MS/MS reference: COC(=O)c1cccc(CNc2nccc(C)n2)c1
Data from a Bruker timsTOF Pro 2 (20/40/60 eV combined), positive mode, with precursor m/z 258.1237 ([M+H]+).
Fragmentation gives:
65.0390:42 77.0385:28[C6H5+] 78.0464:26[C6H6+] 89.0386:60[C7H5+] 90.0465:61[C7H6+] 91.0544:528[C7H7+] 105.0339:37[C7H5O+] 106.0414:36[C5H4N3+] 118.0416:24 119.0497:411[C8H7O+] 122.0717:65[C6H8N3+] 149.0604:999[C9H9O2+] 226.0984:65[C13H12N3O+] 258.1245:393[C14H16N3O2+]
Collision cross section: 160.0
